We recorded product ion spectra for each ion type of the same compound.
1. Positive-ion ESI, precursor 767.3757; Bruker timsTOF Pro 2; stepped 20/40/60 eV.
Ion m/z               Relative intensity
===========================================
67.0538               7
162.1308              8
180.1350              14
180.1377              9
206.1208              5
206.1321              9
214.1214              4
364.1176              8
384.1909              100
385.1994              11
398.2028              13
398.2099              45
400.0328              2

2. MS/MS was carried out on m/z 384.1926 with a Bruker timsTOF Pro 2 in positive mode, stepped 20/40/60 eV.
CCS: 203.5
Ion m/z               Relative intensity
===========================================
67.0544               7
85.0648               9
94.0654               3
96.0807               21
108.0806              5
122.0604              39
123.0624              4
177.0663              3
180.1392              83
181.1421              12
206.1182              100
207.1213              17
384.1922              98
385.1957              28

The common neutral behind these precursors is 383.1842 from 767.3757 as [2M+H]+; 383.1853 from 384.1926 as [M+H]+.
- MolecularFormula: C21H25N3O4
- Major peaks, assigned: from the [2M+H]+ precursor, 384.1909 C21H26N3O4+, 180.1377 C11H18NO+, 67.0538 C5H7+
- Resolved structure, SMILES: Cc1cc(C(=O)Nc2ccc3c(c2)NC(=O)C(C)O3)c(C)n1C1CCCOC1
